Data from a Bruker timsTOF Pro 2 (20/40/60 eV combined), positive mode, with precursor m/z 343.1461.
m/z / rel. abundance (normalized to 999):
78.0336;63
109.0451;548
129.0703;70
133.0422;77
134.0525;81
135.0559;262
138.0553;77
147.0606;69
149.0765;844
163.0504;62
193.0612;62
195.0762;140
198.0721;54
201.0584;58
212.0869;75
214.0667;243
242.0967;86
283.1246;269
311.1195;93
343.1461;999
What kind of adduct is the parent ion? [M+H]+
Assigned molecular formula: C19H19FN2O3
Structure, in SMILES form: COC(=O)c1cc(C(=O)N(C)C(c2ccc(F)cc2)C2CC2)ccn1
